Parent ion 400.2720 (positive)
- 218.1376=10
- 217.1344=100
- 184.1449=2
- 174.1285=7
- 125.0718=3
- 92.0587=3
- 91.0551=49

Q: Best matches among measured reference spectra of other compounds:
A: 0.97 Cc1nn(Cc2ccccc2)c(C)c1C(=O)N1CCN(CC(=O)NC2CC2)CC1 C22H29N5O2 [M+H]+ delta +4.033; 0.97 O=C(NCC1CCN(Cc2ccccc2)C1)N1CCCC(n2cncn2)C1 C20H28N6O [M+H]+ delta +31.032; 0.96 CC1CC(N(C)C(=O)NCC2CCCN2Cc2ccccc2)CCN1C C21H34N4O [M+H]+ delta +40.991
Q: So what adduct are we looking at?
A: [M+H]+
Q: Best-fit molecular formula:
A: C22H33N5O2
Q: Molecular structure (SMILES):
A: c1cccc(CN2CCCC(NC(=O)N3CCC4C(C3)NC(=O)N4C(C)C)C2)c1
Q: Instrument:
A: Bruker timsTOF Pro 2
Q: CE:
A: 40 eV
Q: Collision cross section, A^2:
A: 191.8
